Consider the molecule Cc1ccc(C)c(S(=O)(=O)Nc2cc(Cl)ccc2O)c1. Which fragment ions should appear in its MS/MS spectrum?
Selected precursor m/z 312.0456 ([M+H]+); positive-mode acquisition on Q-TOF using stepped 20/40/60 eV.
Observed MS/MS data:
**30-100%** 105.070 [C8H9+], 143.014, 152.059
**5-30%** 77.038 [C6H5+], 79.055, 80.050 [C5H6N+], 97.028, 103.055 [C8H7+], 142.006 [C6H5ClNO+], 151.051
Ion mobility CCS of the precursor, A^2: 169.0
